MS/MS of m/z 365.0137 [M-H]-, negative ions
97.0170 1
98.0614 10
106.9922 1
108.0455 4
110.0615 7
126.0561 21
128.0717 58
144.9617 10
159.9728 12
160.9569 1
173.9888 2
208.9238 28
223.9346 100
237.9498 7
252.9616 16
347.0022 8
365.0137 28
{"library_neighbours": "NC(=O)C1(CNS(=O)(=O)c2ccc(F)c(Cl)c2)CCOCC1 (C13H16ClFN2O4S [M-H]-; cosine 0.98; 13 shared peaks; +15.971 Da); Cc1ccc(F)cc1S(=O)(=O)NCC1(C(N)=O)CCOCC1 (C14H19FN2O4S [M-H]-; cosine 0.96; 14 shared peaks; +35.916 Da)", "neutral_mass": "366.0208", "candidate_formulas": "C13H16Cl2N2O4S (+0.5 ppm), C14H12Cl2N6S (-3.1 ppm), C17H7FN4O3S (-3.6 ppm), C13H15FO7S2 (-9.1 ppm); 174 CHNOPSFCl formulas within 10 ppm", "formula": "C13H16Cl2N2O4S", "smiles": "NC(=O)C1(CNS(=O)(=O)c2ccc(Cl)c(Cl)c2)CCOCC1", "instrument": "Bruker timsTOF Pro 2", "collision_energy": "40 eV", "ccs": "178.8"}
